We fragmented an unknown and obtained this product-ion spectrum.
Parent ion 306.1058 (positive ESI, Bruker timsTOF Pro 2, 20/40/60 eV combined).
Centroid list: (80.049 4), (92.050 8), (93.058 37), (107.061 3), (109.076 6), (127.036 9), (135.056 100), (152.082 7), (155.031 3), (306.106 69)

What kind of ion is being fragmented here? [M+H]+
Propose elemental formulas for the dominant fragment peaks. 152.082 C7H10N3O+; 127.036 C7H5F2+; 109.076 C6H9N2+; 93.058 C6H7N+; 92.050 C6H6N+
Determine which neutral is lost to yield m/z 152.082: C8H4F2O
Identify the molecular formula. C15H13F2N3O2
What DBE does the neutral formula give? 10
Molecular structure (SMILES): O=C(NCc1cccnc1)NC1COc2cc(F)cc(F)c21
